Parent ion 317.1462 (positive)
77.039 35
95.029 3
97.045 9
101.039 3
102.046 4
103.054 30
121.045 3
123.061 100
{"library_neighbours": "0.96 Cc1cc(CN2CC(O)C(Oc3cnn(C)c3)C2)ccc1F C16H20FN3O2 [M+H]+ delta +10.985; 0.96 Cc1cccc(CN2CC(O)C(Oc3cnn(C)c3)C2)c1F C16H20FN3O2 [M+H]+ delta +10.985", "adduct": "[M+H]+", "candidate_formulas": "C18H18F2N2O (+0.6 ppm), C11H26FN2O3PS (+1.1 ppm), C10H25N2O7P (-3.2 ppm), C13H27ClFO3P (+6.0 ppm), C13H24F3O3P (-8.2 ppm); 43 CHNOPSFCl formulas within 10 ppm", "formula": "C18H18F2N2O", "diagnostic_ions": "77.039 = phenyl", "smiles": "Cc1cc(CNC2CCN(c3ccccc3F)C2=O)ccc1F", "name": "3-{[(4-fluoro-3-methylphenyl)methyl]amino}-1-(2-fluorophenyl)pyrrolidin-2-one", "instrument": "Bruker timsTOF Pro 2", "collision_energy": "60 eV", "ccs": "178.3"}
